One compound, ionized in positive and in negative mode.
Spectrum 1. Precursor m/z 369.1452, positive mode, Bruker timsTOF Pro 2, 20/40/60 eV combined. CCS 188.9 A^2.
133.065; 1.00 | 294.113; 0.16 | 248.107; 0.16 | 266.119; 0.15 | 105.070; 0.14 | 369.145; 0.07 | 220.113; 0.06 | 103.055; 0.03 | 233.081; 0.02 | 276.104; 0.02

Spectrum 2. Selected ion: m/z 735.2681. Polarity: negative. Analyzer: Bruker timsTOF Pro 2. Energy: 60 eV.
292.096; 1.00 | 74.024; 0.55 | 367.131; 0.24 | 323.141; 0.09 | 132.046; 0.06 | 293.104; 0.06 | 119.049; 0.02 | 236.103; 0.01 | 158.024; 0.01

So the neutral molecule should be 368.1379 from 369.1452 as [M+H]+; 368.1377 from 735.2681 as [2M-H]-.
{"formula": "C20H20N2O5", "fragments": "from the [M+H]+ precursor, 294.113 C18H16NO3+, 266.119 C17H16NO2+, 248.107 C17H14NO+, 133.065 C9H9O+, 105.070 C8H9+", "smiles": "O=C(O)CNC(=O)Cc1ccc(NC(=O)C2OCCc3ccccc32)cc1"}
